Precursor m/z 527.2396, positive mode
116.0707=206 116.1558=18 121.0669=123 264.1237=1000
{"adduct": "[2M+H]+", "formula": "C14H17NO4", "fragments": "264.1237 C14H18NO4+; 116.0707 C5H10NO2+", "smiles": "COc1ccccc1CC(=O)N1CCCC1C(=O)O", "instrument": "Bruker timsTOF Pro 2", "collision_energy": "40 eV", "ccs": "217.3"}
